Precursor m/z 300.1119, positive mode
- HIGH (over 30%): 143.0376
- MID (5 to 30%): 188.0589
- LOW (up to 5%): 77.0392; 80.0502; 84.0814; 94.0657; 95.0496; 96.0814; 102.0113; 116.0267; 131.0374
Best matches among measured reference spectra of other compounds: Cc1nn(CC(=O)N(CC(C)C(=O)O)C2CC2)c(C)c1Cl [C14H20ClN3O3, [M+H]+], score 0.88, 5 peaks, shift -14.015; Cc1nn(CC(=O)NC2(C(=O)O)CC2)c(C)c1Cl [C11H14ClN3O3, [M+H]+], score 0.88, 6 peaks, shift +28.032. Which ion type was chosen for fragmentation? [M+H]+. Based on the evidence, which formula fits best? C13H18ClN3O3. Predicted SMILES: Cc1nn(CC(=O)NC(C)(C(=O)O)C2CC2)c(C)c1Cl. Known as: 2-[2-(4-chloro-3,5-dimethyl-1H-pyrazol-1-yl)acetamido]-2-cyclopropylpropanoic acid. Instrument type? Bruker timsTOF Pro 2. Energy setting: 40 eV. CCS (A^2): 168.7.
